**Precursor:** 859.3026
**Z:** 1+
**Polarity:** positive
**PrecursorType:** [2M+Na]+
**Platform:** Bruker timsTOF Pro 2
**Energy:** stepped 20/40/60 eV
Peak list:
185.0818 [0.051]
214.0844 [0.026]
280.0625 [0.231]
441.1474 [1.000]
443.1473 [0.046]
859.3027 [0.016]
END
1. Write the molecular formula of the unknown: C21H26N2O5S
2. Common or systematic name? N-(2-{3-[(2,2-dimethyl-3,4-dihydro-2H-1,4-benzoxazin-4-yl)sulfonyl]-4-methoxyphenyl}ethyl)acetamide
3. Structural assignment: COc1ccc(CCNC(C)=O)cc1S(=O)(=O)N1CC(C)(C)Oc2ccccc21
